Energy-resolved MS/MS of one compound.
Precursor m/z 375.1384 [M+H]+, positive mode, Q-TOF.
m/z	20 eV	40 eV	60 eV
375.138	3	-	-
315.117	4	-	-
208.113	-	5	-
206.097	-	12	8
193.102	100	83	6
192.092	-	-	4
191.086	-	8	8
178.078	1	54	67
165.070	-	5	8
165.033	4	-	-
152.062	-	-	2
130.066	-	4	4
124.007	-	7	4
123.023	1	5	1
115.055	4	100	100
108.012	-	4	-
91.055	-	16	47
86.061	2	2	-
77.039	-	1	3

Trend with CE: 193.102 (C15H13+) dominant early, 115.055 (C9H7+) dominant late.
Q: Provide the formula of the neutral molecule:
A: C19H22N2O4S
Q: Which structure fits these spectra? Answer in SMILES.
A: CN(CCC(=O)O)S(=O)(=O)N1Cc2ccccc2CC1c1ccccc1
